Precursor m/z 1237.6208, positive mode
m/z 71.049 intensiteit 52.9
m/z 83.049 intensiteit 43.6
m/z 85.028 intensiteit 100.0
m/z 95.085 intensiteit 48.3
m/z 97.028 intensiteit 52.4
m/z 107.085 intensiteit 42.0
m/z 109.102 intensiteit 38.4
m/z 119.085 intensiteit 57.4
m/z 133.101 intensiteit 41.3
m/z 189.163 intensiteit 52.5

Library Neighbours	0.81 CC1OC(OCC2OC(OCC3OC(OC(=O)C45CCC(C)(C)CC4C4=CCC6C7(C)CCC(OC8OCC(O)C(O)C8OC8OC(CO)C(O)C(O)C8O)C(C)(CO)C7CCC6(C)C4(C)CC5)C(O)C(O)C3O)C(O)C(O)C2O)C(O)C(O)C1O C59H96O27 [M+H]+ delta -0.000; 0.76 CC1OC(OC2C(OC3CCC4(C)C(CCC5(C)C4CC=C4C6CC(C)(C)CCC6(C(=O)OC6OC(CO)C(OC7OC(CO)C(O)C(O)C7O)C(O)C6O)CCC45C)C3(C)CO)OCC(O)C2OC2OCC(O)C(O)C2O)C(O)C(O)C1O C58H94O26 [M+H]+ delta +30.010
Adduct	[M+H]+
Formula	C59H96O27
Fragments	97.028 C5H5O2+; 85.028 C4H5O2+; 83.049 C5H7O+; 71.049 C4H7O+
Np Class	Terpenoids / Triterpenoids
Groups	ester; alcohol; glycoside
Name	leiyemudanoside B
Smiles	CC1OC(OC2C(CO)OC(OCC3OC(OC(=O)C45CCC(C)(C)CC4C4=CCC6C7(C)CCC(OC8OCC(O)C(OC9OC(CO)C(O)C(O)C9O)C8O)C(C)(CO)C7CCC6(C)C4(C)CC5)C(O)C(O)C3O)C(O)C2O)C(O)C(O)C1O
Reported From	Akebia trifoliata, Akebia quinata
Instrument	Orbitrap ID-X
Collision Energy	60% (normalized)
